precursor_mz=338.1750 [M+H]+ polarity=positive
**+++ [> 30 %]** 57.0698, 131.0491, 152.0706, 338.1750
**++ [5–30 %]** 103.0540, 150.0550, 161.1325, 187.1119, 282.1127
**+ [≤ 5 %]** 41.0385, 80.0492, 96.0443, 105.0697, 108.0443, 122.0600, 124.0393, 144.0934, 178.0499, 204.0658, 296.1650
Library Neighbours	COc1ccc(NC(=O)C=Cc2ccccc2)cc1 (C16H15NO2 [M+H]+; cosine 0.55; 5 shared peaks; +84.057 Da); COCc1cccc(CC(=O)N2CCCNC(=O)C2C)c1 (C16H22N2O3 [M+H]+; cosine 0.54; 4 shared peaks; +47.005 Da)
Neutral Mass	337.1678
Candidate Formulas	C21H23NO3 (-0.2 ppm), C13H27N3O5S (+1.7 ppm), C14H29ClN3O2P (-2.6 ppm), C16H23F4NO2 (+3.7 ppm), C16H32ClNS2 (+3.7 ppm); 19 CHNOPSFCl formulas within 5 ppm
Formula	C21H23NO3
Diagnostic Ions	57.0698 = butyl cation
Class	Phenylpropanoids and polyketides > Cinnamic acids and derivatives > Cinnamic acid amides
Groups	amide; benzene ring
Smiles	CC(C)(C)c1ccc(C=CC(=O)Nc2ccc3c(c2)OCCO3)cc1
Instrument	Orbitrap ID-X
Collision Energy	NCE 20/45/60 merged
